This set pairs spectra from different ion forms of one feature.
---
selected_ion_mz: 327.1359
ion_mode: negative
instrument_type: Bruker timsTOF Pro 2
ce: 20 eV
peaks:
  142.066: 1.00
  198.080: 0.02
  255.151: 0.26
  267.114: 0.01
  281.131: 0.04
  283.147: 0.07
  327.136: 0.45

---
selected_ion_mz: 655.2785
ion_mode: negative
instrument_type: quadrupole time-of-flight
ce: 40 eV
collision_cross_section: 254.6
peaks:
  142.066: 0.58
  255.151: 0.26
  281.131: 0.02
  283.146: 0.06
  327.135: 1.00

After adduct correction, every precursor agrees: 328.1432 from 327.1359 as [M-H]-, 328.1429 from 655.2785 as [2M-H]-.
formula: C18H20N2O4
fragments: from the [2M-H]- precursor, 327.135 C18H19N2O4-; 283.146 C17H19N2O2-; 255.151 C16H19N2O-; 142.066 C10H8N-
smiles: Cc1cc(C(=O)N(CC(=O)O)C2CCOCC2)c2ccccc2n1
